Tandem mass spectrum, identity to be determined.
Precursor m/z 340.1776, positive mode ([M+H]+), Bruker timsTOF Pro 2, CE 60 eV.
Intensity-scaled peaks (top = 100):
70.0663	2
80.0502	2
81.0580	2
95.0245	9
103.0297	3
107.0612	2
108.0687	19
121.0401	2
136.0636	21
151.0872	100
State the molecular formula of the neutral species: C18H21N5O2
Candidate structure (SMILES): CC(C)(C)c1cc(C(=O)N2CCC(Oc3ccc(C#N)cn3)C2)[nH]n1
Exam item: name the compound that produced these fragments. 6-{[1-(3-tert-butyl-1H-pyrazole-5-carbonyl)pyrrolidin-3-yl]oxy}pyridine-3-carbonitrile
